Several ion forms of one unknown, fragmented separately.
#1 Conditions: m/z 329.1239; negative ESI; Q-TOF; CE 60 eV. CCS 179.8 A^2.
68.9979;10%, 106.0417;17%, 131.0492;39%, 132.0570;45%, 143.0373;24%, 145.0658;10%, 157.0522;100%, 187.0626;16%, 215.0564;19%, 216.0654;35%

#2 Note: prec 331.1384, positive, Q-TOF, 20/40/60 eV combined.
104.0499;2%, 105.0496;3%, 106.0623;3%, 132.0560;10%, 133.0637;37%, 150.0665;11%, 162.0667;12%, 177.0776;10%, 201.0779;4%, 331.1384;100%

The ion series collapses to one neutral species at 330.1312 from 329.1239 as [M-H]-, 330.1311 from 331.1384 as [M+H]+.
{"formula": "C14H17F3N4O2", "fragments": "from the [M-H]- precursor, 215.0564 C10H7N4O2-; 187.0626 C9H7N4O-; 157.0522 C8H5N4-; 132.0570 C7H6N3-", "smiles": "Cc1[nH]nc2ncc(C(=O)NC(C(C)C)C(O)C(F)(F)F)cc12"}
